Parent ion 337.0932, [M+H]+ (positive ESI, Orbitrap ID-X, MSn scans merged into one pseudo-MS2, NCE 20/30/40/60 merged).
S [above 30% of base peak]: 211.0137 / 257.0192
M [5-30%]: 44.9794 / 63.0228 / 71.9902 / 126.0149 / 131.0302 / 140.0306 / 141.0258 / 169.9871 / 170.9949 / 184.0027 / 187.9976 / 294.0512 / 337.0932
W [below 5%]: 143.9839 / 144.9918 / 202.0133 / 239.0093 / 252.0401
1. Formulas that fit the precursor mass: C9H14ClFN8O3 (-0.7 ppm), C15H14F2N4OS (+0.8 ppm), C8H21ClN4O6S (-3.3 ppm), C8H18ClFN4O7 (+3.3 ppm); 48 CHNOPSFCl formulas within 5 ppm
2. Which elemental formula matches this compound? C15H14F2N4OS
3. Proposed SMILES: CC(C#N)CN(C)C(=O)c1csc(Nc2cc(F)cc(F)c2)n1
